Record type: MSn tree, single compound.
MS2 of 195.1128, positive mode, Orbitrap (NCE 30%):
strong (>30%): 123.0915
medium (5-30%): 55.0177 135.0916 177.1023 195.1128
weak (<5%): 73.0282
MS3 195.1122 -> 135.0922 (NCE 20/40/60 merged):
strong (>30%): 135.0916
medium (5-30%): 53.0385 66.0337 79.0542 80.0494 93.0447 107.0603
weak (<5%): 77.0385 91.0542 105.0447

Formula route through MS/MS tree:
C10H15N2O2+ -(C2H4O2)-> C8H11N2+
{"adduct": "[M+H]+", "formula": "C10H14N2O2", "smiles": "O=C(O)CCn1ncc2c1CCCC2", "name": "3-(4,5,6,7-tetrahydro-1H-indazol-1-yl)propanoic acid"}
